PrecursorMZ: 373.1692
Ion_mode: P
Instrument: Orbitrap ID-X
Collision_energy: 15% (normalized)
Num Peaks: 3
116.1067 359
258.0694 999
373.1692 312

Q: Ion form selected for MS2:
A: [M+H]+
Q: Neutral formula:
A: C19H24N4O2S
Q: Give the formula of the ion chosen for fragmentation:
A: C19H25N4O2S+
Q: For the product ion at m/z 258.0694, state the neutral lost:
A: C6H13NO
Q: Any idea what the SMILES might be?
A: Cc1cccc(C(c2sc3nc(C)nn3c2O)N2CC(C)OC(C)C2)c1
